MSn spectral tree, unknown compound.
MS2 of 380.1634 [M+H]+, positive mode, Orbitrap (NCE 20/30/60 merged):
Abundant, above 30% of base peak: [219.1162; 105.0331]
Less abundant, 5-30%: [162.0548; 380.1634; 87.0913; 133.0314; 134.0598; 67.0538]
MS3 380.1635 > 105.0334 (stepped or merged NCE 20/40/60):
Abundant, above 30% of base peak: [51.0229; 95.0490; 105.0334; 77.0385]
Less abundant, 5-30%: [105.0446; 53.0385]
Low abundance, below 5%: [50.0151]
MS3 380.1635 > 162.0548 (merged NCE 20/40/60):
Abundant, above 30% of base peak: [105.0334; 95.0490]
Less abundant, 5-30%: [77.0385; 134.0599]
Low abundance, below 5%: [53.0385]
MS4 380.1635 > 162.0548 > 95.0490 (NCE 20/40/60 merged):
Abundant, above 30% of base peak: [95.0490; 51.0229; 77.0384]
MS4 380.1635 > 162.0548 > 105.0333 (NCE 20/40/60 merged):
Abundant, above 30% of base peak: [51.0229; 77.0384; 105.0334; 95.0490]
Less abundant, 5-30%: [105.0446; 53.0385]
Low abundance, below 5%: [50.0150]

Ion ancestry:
C18H26N3O4S+ -(C11H21N3O3S)-> C7H5O+
C18H26N3O4S+ -(C9H18N2O2S)-> C9H8NO2+ -(C3HNO)-> C6H7O+
C18H26N3O4S+ -(C9H18N2O2S)-> C9H8NO2+ -(C2H3NO)-> C7H5O+
{"formula": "C18H25N3O4S", "smiles": "O=C(NCC(=O)N1CCN(C2CCS(=O)(=O)CC2)CC1)c1ccccc1", "name": "N-(2-(4-(1,1-dioxidotetrahydro-2H-thiopyran-4-yl)piperazin-1-yl)-2-oxoethyl)benzamide"}
